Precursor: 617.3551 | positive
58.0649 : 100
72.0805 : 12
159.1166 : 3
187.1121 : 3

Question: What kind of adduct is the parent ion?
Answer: [M+H]+
Question: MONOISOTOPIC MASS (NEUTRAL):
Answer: 616.3472
Question: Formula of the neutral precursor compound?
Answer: C32H48N4O8
Question: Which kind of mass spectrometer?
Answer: Orbitrap ID-X
Question: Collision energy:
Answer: 30% (normalized)
